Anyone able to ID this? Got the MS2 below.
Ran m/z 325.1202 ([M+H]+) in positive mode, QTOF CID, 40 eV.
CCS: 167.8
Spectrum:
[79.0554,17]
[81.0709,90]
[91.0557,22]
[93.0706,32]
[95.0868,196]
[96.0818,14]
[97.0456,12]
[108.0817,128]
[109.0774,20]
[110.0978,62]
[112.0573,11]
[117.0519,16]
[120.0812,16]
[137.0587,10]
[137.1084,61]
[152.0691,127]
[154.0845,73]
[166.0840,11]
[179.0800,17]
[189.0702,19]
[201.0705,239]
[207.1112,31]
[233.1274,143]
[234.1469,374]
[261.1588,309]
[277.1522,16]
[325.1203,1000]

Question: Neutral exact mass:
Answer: 324.1119
Question: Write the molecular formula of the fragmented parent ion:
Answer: C13H20F3N2O2S+
Question: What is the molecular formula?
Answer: C13H19F3N2O2S
Question: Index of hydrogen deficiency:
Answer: 4
Question: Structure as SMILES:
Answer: CC1(CC(F)(F)F)CN(S(=O)(=O)CC2(C#N)CCCC2)C1
